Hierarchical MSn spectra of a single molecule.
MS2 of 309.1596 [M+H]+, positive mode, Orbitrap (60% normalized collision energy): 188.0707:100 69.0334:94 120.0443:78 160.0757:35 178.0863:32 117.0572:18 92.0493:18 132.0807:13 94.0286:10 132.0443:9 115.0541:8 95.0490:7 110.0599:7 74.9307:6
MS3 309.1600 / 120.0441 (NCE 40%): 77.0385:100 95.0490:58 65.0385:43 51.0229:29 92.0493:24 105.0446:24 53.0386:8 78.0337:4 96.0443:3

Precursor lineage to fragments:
C19H21N2O2+, minus C12H15NO gives C7H6NO+
Formula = C19H20N2O2
Smiles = CCN(C(=O)c1cccc(NC(=O)C2CC2)c1)c1ccccc1
